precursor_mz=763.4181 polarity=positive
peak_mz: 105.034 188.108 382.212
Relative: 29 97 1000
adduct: [2M+H]+
neutral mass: 381.2052
formula: C22H27N3O3
fragments: 382.212 C22H28N3O3+; 188.108 C12H14NO+
diagnostic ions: 105.034 = benzoyl
rdbe: 11
smiles: CC(C)c1cc(C(=O)N(C)C2CCN(C(=O)c3ccccc3)CC2)cc(O)n1
instrument: Bruker timsTOF Pro 2
collision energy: 40 eV
ccs: 269.8
